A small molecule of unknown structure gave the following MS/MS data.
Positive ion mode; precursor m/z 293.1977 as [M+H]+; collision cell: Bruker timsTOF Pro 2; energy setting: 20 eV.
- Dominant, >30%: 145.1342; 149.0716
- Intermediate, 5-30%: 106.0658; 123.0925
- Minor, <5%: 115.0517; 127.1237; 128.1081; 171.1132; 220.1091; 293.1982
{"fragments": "171.1132 C8H15N2O2+, 149.0716 C8H9N2O+, 145.1342 C7H17N2O+, 128.1081 C7H14NO+, 123.0925 C7H11N2+, 106.0658 C7H8N+", "formula": "C15H24N4O2", "smiles": "CCC(C)NC(=O)CCNC(=O)NC(C)c1ccccn1", "name": "N-(butan-2-yl)-3-({[1-(pyridin-2-yl)ethyl]carbamoyl}amino)propanamide"}
